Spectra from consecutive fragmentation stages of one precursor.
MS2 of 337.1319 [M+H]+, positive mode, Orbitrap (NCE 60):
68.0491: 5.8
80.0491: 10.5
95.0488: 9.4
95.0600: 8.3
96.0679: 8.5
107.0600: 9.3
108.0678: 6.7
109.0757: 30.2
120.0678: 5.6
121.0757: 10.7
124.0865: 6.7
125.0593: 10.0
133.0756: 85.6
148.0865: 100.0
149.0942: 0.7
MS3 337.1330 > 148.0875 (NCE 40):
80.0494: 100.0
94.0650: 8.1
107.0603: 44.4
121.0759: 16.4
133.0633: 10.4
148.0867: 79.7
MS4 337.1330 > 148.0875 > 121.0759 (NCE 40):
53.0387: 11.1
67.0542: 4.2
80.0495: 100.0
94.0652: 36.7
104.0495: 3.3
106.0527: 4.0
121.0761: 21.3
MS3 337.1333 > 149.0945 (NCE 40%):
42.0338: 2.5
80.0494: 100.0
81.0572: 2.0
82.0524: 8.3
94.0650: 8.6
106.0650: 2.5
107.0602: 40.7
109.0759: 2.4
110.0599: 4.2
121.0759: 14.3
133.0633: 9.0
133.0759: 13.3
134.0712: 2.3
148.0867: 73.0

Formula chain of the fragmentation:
C15H21N4O3S+ -(C7H11NO3S)-> C8H10N3+ -(CHN)-> C7H9N2+
C15H21N4O3S+ -(C7H10NO3S)-> C8H11N3+
{"formula": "C15H20N4O3S", "name": "rac-(3R,4S)-1-(3-methoxybenzenesulfonyl)-4-(1-methyl-1H-imidazol-4-yl)pyrrolidin-3-amine", "smiles": "COc1cccc(S(=O)(=O)N2CC(N)C(c3cn(C)cn3)C2)c1"}
